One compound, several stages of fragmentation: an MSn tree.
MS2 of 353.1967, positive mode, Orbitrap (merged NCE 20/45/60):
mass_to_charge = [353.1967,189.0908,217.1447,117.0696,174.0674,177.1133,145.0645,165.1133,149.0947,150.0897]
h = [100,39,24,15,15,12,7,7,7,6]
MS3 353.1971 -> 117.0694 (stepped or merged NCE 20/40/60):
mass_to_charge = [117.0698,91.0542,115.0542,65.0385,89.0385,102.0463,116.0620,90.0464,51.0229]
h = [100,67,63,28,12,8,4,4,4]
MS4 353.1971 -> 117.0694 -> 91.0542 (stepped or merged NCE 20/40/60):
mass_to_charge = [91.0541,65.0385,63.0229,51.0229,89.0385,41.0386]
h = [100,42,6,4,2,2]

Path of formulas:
C20H25N4O2+ -(C11H16N4O2)-> C9H9+ -(C2H2)-> C7H7+
Precursor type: [M+H]+. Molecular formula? C20H24N4O2. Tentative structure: c1nc(N2CCCC2)cc(N2CCCC2c2ccc3c(c2)OCCO3)n1.
